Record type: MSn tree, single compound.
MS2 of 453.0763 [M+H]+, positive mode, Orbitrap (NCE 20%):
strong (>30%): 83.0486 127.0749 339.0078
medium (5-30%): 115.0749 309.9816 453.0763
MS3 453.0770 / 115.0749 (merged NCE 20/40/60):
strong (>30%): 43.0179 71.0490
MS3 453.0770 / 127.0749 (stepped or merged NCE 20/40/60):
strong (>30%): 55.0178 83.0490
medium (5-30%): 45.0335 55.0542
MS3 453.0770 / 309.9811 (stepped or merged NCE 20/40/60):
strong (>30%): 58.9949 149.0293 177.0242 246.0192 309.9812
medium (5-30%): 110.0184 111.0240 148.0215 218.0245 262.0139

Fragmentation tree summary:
C17H20F3N2O5S2+, minus C11H9F3N2O3S2 gives C6H11O2+
C17H20F3N2O5S2+, minus C10H9F3N2O3S2 gives C7H11O2+
C17H20F3N2O5S2+, minus C7H13NO2 gives C10H7F3NO3S2+
FORMULA: C17H19F3N2O5S2
SMILES: FC(F)(F)c1cc(-c2c(C)sc(C)c2S(=O)(=O)N2CCC3(CC2)OCCO3)no1
